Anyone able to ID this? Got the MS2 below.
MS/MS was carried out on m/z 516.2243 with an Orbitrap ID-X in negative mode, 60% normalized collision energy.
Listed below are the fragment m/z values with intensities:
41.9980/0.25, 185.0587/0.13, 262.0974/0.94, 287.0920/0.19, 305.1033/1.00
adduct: [M+HCOO]-
formula: C27H29N5O3
smiles: C=CC(=O)N1CCC(C2CCNc3c(C(N)=O)c(-c4ccc(Oc5ccccc5)cc4)nn32)CC1
name: Zanubrutinib
